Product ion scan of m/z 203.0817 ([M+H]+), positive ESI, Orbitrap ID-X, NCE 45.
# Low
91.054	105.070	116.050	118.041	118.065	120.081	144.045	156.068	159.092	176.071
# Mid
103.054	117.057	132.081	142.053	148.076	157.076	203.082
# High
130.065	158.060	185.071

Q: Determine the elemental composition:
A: C11H10N2O2
Q: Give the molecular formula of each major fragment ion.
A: 185.071 C11H9N2O+; 157.076 C10H9N2+; 142.053 C9H6N2+; 103.054 C8H7+
Q: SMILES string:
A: OC(=O)c1cc(C)ccc1-n1ccnc1
